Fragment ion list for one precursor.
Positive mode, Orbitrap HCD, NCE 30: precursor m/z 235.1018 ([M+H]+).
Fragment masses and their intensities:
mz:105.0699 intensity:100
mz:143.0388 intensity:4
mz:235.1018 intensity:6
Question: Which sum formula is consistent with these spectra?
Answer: C11H14N4S
Question: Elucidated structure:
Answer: CSc1n[nH]c(NCc2cccc(C)c2)n1
